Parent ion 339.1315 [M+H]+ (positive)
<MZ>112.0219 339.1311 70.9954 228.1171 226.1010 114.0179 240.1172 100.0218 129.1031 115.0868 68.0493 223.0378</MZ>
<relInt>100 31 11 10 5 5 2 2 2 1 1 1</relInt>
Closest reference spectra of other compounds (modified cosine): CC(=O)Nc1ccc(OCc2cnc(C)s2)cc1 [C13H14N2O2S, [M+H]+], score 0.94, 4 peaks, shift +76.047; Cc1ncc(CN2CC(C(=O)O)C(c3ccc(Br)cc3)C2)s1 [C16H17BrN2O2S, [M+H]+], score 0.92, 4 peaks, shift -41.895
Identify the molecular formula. C15H22N4OS2
Give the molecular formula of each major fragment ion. 228.1171 C10H18N3OS+; 226.1010 C10H16N3OS+; 112.0219 C5H6NS+
Deduced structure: Cc1ncc(CN2CCN(Cc3cnc(C)s3)CC(O)C2)s1
Instrument: Bruker timsTOF Pro 2
CE: 20/40/60 eV combined
Collision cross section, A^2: 176.1
